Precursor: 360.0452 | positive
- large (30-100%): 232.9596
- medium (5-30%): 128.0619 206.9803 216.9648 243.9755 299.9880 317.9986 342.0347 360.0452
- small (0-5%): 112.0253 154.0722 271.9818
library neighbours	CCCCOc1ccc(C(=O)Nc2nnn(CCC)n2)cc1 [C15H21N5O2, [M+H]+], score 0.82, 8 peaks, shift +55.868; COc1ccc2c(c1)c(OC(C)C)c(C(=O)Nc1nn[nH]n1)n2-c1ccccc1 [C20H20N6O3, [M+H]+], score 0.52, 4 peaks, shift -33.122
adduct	[M+H]+
formula	C15H14BrN5O
fragments	342.0347 C15H13BrN5+; 317.9986 C12H9BrN5O+; 299.9880 C12H7BrN5+; 232.9596 C11H6BrO+; 216.9648 C11H6Br+; 206.9803 C10H8Br+; 128.0619 C10H8+; 112.0253 C2H2N5O+
neutral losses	H2O (water) to 342.0347, C3H6 (propene) to 317.9986
smiles	CCCn1nnc(NC(=O)c2cccc3c(Br)cccc23)n1
instrument	Orbitrap ID-X
collision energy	NCE 30
